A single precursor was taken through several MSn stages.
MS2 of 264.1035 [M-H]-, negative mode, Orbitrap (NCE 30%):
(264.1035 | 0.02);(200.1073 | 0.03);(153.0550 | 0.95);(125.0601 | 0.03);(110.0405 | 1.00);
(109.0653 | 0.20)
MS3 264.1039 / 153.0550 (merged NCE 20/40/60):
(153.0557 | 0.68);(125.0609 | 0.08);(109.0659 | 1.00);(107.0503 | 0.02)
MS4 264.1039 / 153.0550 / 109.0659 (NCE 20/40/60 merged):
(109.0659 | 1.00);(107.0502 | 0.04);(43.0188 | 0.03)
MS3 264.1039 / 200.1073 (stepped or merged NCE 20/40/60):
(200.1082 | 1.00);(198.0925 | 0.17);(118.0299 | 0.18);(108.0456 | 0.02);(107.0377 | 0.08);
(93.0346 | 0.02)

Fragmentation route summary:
C14H15FNO3-, minus C6H6FN gives C8H9O3-, minus CO2 gives C7H9O-
C14H15FNO3-, minus CHFO2 gives C13H14NO-
Q: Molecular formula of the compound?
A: C14H16FNO3
Q: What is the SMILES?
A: O=C(O)C1CCCCC1C(=O)Nc1ccccc1F
